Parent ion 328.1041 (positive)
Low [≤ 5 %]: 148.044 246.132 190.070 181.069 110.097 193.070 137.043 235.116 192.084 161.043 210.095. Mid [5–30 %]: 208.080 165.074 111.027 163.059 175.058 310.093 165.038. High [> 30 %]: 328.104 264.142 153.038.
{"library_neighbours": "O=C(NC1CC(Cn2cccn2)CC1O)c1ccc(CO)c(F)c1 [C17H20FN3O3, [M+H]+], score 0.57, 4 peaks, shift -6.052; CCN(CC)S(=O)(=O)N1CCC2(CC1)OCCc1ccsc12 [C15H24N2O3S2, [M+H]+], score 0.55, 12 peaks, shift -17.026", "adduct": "[M+H]+", "neutral_mass": "327.0963", "formula": "C15H21NO3S2", "smiles": "CC1(S(=O)(=O)N2CCC3(CC2)OCCc2ccsc23)CC1", "instrument": "Bruker timsTOF Pro 2", "collision_energy": "20 eV", "ccs": "172.9"}
